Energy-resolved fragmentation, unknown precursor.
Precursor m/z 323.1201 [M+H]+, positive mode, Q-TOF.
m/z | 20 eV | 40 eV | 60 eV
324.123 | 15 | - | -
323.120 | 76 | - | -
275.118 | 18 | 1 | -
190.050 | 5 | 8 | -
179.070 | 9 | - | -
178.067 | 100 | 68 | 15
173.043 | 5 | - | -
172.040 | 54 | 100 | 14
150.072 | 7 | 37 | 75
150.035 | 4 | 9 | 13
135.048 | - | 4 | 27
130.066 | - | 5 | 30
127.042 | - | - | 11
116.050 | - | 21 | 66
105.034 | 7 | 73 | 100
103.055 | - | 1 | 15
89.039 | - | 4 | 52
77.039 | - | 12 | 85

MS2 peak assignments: 275.118 C18H15N2O+; 178.067 C10H9FNO+; 172.040 C10H6NO2+; 150.072 C9H9FN+; 150.035 C8H5FNO+; 135.048 C8H6FN+; 116.050 C8H6N+. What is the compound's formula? C19H15FN2O2. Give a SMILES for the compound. c1ccccc1-c1cc(C(=O)N2CCCc3cccc(F)c32)no1.
